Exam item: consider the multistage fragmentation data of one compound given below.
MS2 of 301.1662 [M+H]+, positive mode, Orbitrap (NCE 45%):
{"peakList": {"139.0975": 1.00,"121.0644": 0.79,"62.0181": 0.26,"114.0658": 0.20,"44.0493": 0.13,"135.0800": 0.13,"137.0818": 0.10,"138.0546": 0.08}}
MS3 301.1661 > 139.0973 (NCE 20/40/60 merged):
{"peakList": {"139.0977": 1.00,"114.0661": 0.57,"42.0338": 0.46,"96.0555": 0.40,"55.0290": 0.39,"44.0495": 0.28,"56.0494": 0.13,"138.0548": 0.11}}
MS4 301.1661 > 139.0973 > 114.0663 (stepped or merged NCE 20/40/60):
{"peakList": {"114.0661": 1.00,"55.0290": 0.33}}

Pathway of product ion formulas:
C16H21N4O2+ -(C10H10O2)-> C6H11N4+
{"formula": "C16H20N4O2", "smiles": "C1Cn2c(C)nnc2CN1C(=O)CCc1ccccc1OC"}
